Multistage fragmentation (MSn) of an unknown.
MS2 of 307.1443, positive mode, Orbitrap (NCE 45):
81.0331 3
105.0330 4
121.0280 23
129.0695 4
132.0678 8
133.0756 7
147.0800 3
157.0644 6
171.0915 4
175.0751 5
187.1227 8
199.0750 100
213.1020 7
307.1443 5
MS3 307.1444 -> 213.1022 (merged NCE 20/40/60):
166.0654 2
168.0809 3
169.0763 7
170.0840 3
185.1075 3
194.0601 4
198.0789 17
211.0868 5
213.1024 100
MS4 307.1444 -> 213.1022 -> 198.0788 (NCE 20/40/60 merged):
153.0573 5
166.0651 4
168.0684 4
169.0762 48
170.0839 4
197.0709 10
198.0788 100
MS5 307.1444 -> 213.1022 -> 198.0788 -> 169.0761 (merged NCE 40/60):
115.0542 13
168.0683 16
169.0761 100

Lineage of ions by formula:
C19H19N2O2+ -(C6H6O)-> C13H13N2O+ -(CH3)-> C12H10N2O+ -(CHO)-> C11H9N2+
Q: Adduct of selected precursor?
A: [M+H]+
Q: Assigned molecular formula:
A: C19H18N2O2
Q: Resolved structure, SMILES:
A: C1(=O)C2=C(Nc3ccccc3N)CCCC2Oc2ccccc21
